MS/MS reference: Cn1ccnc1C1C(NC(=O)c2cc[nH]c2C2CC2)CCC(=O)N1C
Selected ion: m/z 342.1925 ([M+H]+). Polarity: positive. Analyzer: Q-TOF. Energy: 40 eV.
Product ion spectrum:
77.040 = 45 C6H5+
79.055 = 115
83.061 = 70 C4H7N2+
106.066 = 1000 C7H8N+
134.061 = 501 C8H8NO+
150.103 = 98 C8H12N3+
178.098 = 199 C9H12N3O+
192.114 = 184 C10H14N3O+
